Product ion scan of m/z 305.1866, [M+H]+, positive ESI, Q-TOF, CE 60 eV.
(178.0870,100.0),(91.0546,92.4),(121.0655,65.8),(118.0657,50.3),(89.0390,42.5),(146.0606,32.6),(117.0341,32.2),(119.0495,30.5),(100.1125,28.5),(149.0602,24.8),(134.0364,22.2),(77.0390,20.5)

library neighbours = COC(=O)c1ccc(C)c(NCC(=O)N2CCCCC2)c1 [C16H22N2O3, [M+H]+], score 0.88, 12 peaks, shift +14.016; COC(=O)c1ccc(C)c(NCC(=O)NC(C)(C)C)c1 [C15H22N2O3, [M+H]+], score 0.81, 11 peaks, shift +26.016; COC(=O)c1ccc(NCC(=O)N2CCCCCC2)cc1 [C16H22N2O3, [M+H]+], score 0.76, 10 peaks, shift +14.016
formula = C17H24N2O3
fragments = 178.0870 C10H12NO2+, 121.0655 C8H9O+, 118.0657 C8H8N+, 91.0546 C7H7+, 89.0390 C7H5+
smiles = C1CCN(C(=O)CNc2cc(C(=O)OC)ccc2C)CC1C
name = methyl 4-methyl-3-{[2-(3-methylpiperidin-1-yl)-2-oxoethyl]amino}benzoate
